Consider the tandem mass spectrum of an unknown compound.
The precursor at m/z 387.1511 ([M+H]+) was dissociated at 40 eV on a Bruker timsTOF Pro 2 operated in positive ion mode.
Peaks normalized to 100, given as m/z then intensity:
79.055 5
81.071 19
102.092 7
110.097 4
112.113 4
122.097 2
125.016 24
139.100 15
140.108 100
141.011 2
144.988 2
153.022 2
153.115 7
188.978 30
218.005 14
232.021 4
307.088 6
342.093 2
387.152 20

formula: C18H27ClN2O3S
smiles: Cc1cccc(Cl)c1S(=O)(=O)N1CC2(CCCC2)OCC1CN(C)C
